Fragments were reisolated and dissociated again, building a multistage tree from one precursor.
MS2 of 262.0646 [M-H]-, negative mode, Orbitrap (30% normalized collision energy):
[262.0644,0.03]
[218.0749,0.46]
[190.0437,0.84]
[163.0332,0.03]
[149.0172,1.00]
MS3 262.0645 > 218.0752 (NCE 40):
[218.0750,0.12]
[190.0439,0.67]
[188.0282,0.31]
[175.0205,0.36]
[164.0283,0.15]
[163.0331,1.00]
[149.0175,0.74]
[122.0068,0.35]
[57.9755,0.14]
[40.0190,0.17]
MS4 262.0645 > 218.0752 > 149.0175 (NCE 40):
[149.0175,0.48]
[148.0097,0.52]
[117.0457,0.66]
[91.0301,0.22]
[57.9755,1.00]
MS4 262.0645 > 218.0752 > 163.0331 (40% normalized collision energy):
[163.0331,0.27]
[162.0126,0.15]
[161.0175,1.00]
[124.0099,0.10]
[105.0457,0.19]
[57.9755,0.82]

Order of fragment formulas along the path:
C12H12N3O2S- -(CO2)-> C11H12N3S- -(C4H7N)-> C7H5N2S-
C12H12N3O2S- -(CO2)-> C11H12N3S- -(C3H5N)-> C8H7N2S-
Question: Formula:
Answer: C12H13N3O2S
Question: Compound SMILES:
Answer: Cc1cc2c(N3CCCC3C(=O)O)ncnc2s1
